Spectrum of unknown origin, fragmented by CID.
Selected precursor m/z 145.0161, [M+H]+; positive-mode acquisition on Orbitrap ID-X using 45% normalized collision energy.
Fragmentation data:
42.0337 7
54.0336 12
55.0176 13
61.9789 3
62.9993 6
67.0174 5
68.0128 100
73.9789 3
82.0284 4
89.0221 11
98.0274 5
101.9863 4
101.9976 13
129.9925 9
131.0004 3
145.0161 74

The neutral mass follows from [M+H]+ as 145.0161 - 1.0073 = 144.0088 Da.
Elemental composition C5H5ClN2O (-1.5 ppm, RDBE 4), picked from 2 formulas within 5 ppm.
Interpreting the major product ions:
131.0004 C4H4ClN2O+, loss of CH2
129.9925 C4H3ClN2O+, loss of a methyl radical (CH3)
101.9976 C3H3ClN2+, loss of C2H3O
Parts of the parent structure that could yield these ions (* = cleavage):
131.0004 *Oc1cnnc(Cl)c1
129.9925 *Oc1cnnc(Cl)c1
Answer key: 3-CHLORO-5-METHOXYPYRIDAZINE (C5H5ClN2O); SMILES Clc1cc(OC)cnn1
